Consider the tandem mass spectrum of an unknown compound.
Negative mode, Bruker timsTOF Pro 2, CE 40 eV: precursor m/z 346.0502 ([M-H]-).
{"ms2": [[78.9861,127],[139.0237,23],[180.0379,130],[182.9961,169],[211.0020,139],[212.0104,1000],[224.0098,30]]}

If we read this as [M-H]-, the neutral should be 346.0502 + 1.0073 = 347.0575 Da.
Formula: C13H15F2N3O2S2, +0.3 ppm, RDBE 7 (one of 106 candidates at 10 ppm).
Going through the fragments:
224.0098 C9H4F2N3S-, loss of C4H10O2S
212.0104 C8H4F2N3S-, loss of C5H10O2S
180.0379 C8H4F2N3-, loss of C5H10O2S2
78.9861 CH3O2S-, loss of C12H11F2N3S
Possible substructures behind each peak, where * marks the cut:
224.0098 *CSc1n[nH]c(-c2cc(F)cc(F)c2)n1
212.0104 *Sc1n[nH]c(-c2cc(F)cc(F)c2)n1
180.0379 *c1n[nH]c(-c2cc(F)cc(F)c2)n1
78.9861 *S(C)(=O)=O
The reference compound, CC(CSc1n[nH]c(-c2cc(F)cc(F)c2)n1)CS(C)(=O)=O, has the formula C13H15F2N3O2S2.
